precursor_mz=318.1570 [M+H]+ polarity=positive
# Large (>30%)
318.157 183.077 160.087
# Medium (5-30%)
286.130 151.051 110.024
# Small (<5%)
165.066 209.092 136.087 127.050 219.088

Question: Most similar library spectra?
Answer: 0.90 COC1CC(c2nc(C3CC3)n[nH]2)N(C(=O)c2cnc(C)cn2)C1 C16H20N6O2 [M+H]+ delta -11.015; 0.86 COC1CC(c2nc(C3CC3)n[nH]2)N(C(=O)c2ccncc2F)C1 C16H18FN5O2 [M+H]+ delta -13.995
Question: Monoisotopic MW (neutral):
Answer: 317.1488
Question: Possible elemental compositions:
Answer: C15H19N5O3 (+2.9 ppm), C10H19F4N5O2 (+7.0 ppm), C9H24ClN5O5 (+9.9 ppm); 32 CHNOPSFCl formulas within 10 ppm
Question: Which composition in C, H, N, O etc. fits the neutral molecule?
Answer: C15H19N5O3
Question: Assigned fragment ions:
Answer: 286.130 C14H16N5O2+, 209.092 C10H13N2O3+, 183.077 C8H11N2O3+, 165.066 C8H9N2O2+, 160.087 C9H10N3+, 151.051 C7H7N2O2+, 110.024 C5H4NO2+
Question: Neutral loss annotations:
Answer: CH4O (methanol) to 286.130
Question: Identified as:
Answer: 3-cyclopropyl-5-[(2S,4R)-4-methoxy-1-(5-methyl-1,3-oxazole-4-carbonyl)pyrrolidin-2-yl]-1H-1,2,4-triazole
Question: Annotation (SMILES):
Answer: COC1CC(c2nc(C3CC3)n[nH]2)N(C(=O)c2ncoc2C)C1
Question: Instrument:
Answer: Bruker timsTOF Pro 2
Question: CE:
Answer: 20 eV
Question: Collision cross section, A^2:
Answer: 174.3
